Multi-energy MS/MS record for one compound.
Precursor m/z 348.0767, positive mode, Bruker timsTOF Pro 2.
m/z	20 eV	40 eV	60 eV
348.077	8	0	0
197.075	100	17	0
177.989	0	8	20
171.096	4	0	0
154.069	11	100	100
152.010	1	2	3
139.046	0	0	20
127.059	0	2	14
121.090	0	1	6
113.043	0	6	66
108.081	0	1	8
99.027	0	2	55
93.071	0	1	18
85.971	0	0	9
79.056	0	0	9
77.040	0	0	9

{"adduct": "[M+H]+", "fragments": "197.075 C9H13N2OS+, 177.989 C4H2F2N3OS+", "formula": "C12H15F2N5OS2", "smiles": "CC(C)(C)c1csc(CNC(=O)Nc2nnc(C(F)F)s2)n1"}
